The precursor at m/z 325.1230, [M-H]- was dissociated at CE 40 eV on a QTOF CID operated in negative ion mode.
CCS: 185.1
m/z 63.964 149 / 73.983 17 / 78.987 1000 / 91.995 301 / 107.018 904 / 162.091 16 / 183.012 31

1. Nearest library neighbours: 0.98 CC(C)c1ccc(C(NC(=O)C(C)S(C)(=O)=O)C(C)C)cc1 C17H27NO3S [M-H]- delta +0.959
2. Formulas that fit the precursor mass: C15H22N2O4S (+0.8 ppm), C18H19ClN4 (+1.4 ppm), C13H24FO6P (+2.5 ppm), C11H15F5N6 (+7.5 ppm), C15H22F4OS (-7.6 ppm); 53 CHNOPSFCl formulas within 10 ppm
3. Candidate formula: C15H22N2O4S
4. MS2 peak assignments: 107.018 C3H7O2S-; 91.995 C2H4O2S-; 78.987 CH3O2S-; 63.964 O2S-
5. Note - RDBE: 6
6. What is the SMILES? C1CCCC1Oc1cc(CNC(=O)C(C)S(C)(=O)=O)ccn1
